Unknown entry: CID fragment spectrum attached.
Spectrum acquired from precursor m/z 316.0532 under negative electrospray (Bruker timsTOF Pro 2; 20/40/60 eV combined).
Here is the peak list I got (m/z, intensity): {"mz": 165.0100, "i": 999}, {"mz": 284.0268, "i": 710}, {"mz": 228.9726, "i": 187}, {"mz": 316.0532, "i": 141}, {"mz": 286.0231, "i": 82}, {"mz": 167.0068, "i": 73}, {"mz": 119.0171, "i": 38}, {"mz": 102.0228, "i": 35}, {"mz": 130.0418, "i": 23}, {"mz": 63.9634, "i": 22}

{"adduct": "[M-H]-", "neutral_mass": "317.0601", "formula": "C12H16ClN3O3S", "rdbe": "6", "smiles": "CCC(CS(=O)(=O)Nc1ccc(Cl)c2cn[nH]c12)OC"}
